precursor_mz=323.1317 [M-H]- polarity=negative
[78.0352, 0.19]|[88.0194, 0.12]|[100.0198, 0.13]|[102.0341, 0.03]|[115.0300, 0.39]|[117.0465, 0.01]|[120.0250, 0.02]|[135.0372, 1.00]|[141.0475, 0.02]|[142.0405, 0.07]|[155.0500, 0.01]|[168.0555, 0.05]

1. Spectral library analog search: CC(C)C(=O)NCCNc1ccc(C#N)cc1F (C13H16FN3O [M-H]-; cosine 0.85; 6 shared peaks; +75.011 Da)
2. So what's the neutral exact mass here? 324.1386
3. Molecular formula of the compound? C18H17FN4O
4. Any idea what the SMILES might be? N#Cc1ccc(N2CCCC(NC(=O)c3cccnc3)C2)c(F)c1
5. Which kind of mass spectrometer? Bruker timsTOF Pro 2
6. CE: 60 eV
7. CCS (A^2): 178.5
